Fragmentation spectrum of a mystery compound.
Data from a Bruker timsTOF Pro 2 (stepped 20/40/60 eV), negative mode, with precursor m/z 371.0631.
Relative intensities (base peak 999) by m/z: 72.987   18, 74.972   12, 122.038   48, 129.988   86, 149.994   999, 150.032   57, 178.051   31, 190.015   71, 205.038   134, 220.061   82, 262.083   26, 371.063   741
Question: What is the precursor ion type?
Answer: [M-H]-
Question: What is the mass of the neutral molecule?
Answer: 372.0704
Question: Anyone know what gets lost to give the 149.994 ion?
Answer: C11H11NO4
Question: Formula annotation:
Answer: C14H14F2N4O4S
Question: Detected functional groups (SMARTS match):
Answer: amide; methoxy; benzene ring
Question: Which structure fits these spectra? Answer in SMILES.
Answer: COc1ccc(C(=O)NCC(=O)Nc2nnc(C(F)F)s2)cc1OC
